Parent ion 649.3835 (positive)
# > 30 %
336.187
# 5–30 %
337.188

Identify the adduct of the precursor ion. [2M+Na]+. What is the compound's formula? C16H25F2N3O. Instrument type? Bruker timsTOF Pro 2. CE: 20/40/60 eV combined. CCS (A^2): 252.8.
